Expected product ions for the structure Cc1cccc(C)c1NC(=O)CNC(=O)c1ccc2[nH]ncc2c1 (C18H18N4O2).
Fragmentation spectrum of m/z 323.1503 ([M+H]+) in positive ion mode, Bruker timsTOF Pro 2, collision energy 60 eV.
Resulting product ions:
77.040   0.09 C6H5+
90.035   0.77
91.043   0.06
103.056   0.20 C8H7+
106.060   0.06
106.067   0.10 C7H8N+
107.086   0.11 C8H11+
117.047   0.41 C7H5N2+
118.054   1.00 C7H6N2+
118.064   0.14
129.044   0.09
131.058   0.44
131.063   0.28 C8H7N2+
134.098   0.12 C9H12N+
145.040   0.89 C8H5N2O+
174.070   0.10
CCS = 196.3
